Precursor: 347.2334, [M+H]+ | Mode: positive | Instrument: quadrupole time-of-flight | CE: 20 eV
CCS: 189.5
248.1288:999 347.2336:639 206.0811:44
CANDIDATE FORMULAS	C20H30N2O3 (+1.4 ppm), C15H31ClN6O (+3.9 ppm), C15H30F4N2O2 (+5.1 ppm); 19 CHNOPSFCl formulas within 10 ppm
FORMULA	C20H30N2O3
SMILES	Cc1cc(C(=O)O)ccc1C(=O)N(CCN1CCCCCC1)C(C)C
